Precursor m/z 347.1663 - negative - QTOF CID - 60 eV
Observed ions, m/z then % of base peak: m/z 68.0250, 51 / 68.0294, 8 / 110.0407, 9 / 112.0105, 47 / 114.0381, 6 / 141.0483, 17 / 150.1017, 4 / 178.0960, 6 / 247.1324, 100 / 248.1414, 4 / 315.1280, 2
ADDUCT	[M-H]-
FORMULA	C16H24N6OS
SMILES	CCc1nc(NC(=O)CN2CCCC(Cn3cncn3)C2)sc1C
